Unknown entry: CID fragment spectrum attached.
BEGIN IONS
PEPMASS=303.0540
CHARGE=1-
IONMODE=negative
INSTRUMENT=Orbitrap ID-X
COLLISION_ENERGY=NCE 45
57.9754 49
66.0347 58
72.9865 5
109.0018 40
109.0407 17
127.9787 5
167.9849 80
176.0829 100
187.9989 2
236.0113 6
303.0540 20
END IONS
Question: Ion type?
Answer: [M-H]-
Question: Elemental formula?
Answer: C11H11F3N4OS
Question: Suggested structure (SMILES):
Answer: O=C(CCCn1cccc1)Nc1nnc(C(F)(F)F)s1
Question: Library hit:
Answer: 4-(1H-pyrrol-1-yl)-N-[5-(trifluoromethyl)-1,3,4-thiadiazol-2-yl]butanamide
